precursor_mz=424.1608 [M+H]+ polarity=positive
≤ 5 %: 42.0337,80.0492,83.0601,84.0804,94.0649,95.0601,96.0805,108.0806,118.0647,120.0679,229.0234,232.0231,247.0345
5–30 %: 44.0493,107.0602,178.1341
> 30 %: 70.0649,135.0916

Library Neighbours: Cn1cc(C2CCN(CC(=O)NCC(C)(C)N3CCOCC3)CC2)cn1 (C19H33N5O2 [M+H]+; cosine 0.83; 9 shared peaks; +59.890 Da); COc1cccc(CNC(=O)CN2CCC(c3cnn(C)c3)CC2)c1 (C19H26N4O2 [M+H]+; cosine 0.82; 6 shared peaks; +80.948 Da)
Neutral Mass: 423.1529
Formula: C22H22FN5OS
Fragments: 178.1341 C10H16N3+, 135.0916 C8H11N2+, 107.0602 C6H7N2+, 95.0601 C5H7N2+, 70.0649 C4H8N+, 44.0493 C2H6N+, 42.0337 C2H4N+
Smiles: Cc1[nH]ncc1C1CCN(Cc2nc3cc(-c4ccc(F)cc4)sc3c(=O)[nH]2)CC1
Instrument: Orbitrap ID-X
Collision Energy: NCE 60%
